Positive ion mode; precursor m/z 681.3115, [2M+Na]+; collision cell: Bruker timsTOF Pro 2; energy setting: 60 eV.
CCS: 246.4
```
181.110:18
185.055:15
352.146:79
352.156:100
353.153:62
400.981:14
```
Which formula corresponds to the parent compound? C15H19N7O2. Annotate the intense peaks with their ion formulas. 181.110 C8H13N4O+. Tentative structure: c1(-c2cc(CN3CC(OC)C(c4c[nH]nn4)C3)on2)cnn(C)c1.
